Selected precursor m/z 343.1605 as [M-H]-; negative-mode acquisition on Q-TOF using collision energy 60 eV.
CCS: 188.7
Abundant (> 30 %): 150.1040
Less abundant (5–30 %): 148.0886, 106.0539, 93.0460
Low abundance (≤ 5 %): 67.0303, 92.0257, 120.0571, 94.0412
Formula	C18H24N4OS
Smiles	CSc1ccc(C(C)NC(=O)N2CCCCC2c2ncc[nH]2)cc1
